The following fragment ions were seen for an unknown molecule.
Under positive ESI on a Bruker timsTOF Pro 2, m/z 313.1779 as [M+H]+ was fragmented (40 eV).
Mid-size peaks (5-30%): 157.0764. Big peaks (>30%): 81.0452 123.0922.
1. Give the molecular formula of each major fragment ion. 157.0764 C10H9N2+, 123.0922 C7H11N2+, 81.0452 C4H5N2+
2. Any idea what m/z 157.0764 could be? C10H9N2+
3. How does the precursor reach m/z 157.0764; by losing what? C6H12N4O
4. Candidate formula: C16H20N6O
5. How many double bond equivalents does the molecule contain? 10
6. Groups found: alcohol, aniline nitrogen, benzene ring, pyrazole
7. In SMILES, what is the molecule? C(C)(C)n1cc(CNc2ccc(-n3cc(CO)nn3)cc2)cn1
8. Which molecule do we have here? {1-[4-({[1-(propan-2-yl)-1H-pyrazol-4-yl]methyl}amino)phenyl]-1H-1,2,3-triazol-4-yl}methanol
